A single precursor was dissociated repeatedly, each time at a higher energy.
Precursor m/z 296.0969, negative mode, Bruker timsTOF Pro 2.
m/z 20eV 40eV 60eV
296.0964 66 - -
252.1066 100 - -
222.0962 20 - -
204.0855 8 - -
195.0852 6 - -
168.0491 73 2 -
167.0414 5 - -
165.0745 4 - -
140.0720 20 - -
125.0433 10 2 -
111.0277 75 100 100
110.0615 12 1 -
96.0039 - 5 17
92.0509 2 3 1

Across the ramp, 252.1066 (C13H18NO2S-) is the base peak at the low end and 111.0277 (C6H7S-) at the high end.
- What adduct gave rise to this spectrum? [M-H]-
- Suggest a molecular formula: C14H19NO4S
- 2D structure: CCc1ccc(C(=O)N(CC(=O)O)C2CCOCC2)s1
- Name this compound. 2-[1-(5-ethylthiophen-2-yl)-N-(oxan-4-yl)formamido]acetic acid
